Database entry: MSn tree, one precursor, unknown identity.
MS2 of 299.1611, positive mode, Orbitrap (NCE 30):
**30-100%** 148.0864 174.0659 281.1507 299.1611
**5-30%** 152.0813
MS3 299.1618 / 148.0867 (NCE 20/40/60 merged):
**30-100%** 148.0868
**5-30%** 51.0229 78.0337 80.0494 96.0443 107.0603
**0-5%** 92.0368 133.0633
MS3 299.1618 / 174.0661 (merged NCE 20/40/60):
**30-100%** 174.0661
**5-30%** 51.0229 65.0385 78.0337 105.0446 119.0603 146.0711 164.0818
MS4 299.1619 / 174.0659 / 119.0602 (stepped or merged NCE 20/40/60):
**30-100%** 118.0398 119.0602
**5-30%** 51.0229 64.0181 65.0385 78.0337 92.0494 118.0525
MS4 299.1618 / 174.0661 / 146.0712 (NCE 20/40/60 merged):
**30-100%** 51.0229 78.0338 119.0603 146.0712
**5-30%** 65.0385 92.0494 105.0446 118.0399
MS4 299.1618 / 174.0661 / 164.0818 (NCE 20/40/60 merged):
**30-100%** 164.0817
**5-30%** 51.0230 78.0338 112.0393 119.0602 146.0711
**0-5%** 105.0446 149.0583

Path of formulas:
C15H19N6O+, minus C7H9N3O gives C8H10N3+
C15H19N6O+, minus C6H11N3 gives C9H8N3O+, minus C2HNO gives C7H7N2+
C15H19N6O+, minus C6H11N3 gives C9H8N3O+, minus CO gives C8H8N3+
Precursor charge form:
[M+H]+
Based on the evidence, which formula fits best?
C15H18N6O
Structure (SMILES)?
c1nc2c(cc1C(=O)Nc1cc(C(C)C)[nH]n1)c(C)nn2C
